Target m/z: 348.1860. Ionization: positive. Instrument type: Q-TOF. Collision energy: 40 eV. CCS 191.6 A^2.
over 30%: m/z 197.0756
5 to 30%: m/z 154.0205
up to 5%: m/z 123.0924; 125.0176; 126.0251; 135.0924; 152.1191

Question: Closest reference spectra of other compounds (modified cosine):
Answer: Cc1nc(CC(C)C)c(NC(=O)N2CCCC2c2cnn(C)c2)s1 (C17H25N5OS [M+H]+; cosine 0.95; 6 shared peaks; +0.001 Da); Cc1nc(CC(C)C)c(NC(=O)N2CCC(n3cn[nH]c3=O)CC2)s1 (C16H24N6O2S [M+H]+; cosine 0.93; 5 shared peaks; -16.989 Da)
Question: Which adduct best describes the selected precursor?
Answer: [M+H]+
Question: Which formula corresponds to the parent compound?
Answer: C17H25N5OS
Question: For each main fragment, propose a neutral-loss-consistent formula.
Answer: 197.0756 C9H13N2OS+, 126.0251 C5H6N2S+
Question: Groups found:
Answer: urea; pyrrolidine; pyrazole; thiazole
Question: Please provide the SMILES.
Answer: Cc1nc(CC(C)C)c(NC(=O)N2CCC(c3cnn(C)c3)C2)s1
